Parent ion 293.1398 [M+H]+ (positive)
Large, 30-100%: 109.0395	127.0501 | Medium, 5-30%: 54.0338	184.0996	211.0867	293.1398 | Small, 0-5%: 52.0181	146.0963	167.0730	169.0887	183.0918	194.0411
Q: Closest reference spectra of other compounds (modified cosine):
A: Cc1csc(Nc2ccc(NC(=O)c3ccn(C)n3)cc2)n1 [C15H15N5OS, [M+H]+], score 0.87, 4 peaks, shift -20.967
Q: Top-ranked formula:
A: C17H16N4O
Q: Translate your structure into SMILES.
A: C(=O)(Nc1ccc(Cc2ccncc2)cc1)c1ccn(C)n1
Q: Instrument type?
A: Orbitrap ID-X, MSn scans merged into one pseudo-MS2
Q: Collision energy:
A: stepped or merged NCE 20/30/40/60
